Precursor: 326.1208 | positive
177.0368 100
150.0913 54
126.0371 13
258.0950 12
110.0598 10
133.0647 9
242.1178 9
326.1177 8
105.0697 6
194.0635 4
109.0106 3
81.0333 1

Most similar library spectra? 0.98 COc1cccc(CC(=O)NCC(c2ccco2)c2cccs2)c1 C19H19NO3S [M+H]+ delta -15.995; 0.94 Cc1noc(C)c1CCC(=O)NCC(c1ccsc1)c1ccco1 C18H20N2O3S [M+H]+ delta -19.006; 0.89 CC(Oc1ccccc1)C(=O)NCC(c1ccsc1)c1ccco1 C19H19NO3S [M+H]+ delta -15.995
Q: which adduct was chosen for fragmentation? [M+H]+
Which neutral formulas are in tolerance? C19H19NO2S (-0.4 ppm), C13H18F3NO5 (-0.6 ppm), C13H25Cl2N3S (-3.4 ppm), C14H19F4NOS (+3.6 ppm); 25 CHNOPSFCl formulas within 5 ppm
State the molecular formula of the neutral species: C19H19NO2S
Precursor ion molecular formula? C19H20NO2S+
Give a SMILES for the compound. O=C(CCc1ccccc1)NCC(c1ccco1)c1cccs1
MS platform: Orbitrap ID-X
Which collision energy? 15% (normalized)
